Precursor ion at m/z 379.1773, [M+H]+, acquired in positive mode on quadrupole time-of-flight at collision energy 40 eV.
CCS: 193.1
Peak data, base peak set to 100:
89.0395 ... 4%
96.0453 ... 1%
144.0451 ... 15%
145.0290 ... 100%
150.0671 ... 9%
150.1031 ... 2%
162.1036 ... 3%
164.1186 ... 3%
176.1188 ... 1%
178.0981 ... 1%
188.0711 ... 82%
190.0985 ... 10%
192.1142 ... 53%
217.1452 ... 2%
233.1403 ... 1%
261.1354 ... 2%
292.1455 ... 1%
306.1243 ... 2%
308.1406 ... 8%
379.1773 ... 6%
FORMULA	C21H22N4O3
SMILES	O=C(c1cc2ccccc2o1)N1CCOC(c2ccnc(N3CCCC3)n2)C1
